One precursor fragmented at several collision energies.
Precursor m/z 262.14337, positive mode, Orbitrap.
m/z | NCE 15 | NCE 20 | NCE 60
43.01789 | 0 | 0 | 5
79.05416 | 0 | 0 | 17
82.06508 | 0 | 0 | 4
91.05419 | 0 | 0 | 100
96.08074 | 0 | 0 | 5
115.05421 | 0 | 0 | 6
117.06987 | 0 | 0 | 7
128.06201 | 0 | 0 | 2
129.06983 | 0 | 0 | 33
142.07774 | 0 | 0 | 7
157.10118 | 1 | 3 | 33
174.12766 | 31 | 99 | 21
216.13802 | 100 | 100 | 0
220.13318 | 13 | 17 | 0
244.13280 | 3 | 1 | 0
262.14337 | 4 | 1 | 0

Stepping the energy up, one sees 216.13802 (C14H18NO+) lose its lead to 91.05419 (C7H7+).
{"adduct": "[M+H]+", "fragments": "220.13318 C13H18NO2+, 216.13802 C14H18NO+, 174.12766 C12H16N+, 157.10118 C12H13+, 129.06983 C10H9+, 91.05419 C7H7+, 79.05416 C6H7+", "formula": "C15H19NO3", "smiles": "CC(=O)NC1(C(=O)O)CCC(c2ccccc2)CC1"}
